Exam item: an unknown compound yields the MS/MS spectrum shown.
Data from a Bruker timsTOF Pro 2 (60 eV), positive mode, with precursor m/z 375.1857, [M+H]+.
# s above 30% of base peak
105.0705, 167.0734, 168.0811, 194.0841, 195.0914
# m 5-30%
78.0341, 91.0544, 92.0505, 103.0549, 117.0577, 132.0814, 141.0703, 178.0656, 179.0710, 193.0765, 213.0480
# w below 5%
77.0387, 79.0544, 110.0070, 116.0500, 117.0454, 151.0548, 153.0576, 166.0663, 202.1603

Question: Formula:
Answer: C19H26N4O2S
Question: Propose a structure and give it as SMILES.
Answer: CC1CCCCN1Cc1ccccc1CNc1ncccc1S(N)(=O)=O
